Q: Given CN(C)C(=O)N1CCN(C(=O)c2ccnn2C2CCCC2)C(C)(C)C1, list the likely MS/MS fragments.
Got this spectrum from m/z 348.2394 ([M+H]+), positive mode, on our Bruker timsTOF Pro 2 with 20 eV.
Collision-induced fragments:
98.097 | 0.03 "C6H12N+" / 138.067 | 0.07 "C6H8N3O+" / 141.103 | 0.04 "C7H13N2O+" / 143.118 | 0.03 "C7H15N2O+" / 163.087 | 0.03 "C9H11N2O+" / 191.130 | 1.00 "C10H15N4+" / 206.130 | 0.02 "C11H16N3O+" / 208.120 | 0.03 "C9H14N5O+" / 235.120 | 0.25 "C11H15N4O2+" / 259.192 | 0.21 "C15H23N4+" / 280.177 | 0.48 "C13H22N5O2+" / 303.182 | 0.03 "C16H23N4O2+" / 348.240 | 0.75 "C18H30N5O2+"
